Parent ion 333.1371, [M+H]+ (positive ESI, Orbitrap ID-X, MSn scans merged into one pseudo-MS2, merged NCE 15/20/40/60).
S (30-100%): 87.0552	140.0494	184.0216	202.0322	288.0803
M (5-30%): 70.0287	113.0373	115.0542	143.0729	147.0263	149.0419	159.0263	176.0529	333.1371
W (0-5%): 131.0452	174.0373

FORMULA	C16H20N4O2S
FRAGMENTS	288.0803 C14H14N3O2S+, 202.0322 C11H8NOS+, 184.0216 C11H6NS+, 176.0529 C10H10NS+, 159.0263 C10H7S+, 149.0419 C9H9S+, 87.0552 C3H7N2O+, 70.0287 C3H4NO+
SMILES	CN(C)C(CNC(=O)N1CCNC1=O)c1csc2ccccc12
